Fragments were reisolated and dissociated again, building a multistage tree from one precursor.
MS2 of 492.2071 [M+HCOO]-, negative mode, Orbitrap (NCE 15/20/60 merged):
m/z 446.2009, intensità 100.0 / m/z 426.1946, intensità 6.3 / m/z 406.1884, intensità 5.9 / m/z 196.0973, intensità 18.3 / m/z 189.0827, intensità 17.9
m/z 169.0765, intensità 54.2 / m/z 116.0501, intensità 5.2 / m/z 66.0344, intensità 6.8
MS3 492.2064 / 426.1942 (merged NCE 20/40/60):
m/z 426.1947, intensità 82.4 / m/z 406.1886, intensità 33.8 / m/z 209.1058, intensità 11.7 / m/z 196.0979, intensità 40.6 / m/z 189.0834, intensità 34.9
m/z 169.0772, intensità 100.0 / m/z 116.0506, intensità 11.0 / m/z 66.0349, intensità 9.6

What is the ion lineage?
C23H28F2N5O5-, minus CH3FO2 gives C22H25FN5O3-
{"formula": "C22H27F2N5O3", "smiles": "C(CNC(=O)C12CCC(C(=O)O)(CC1)CC2)c1cn(Cc2ccc(C(C)(F)F)cn2)nn1"}
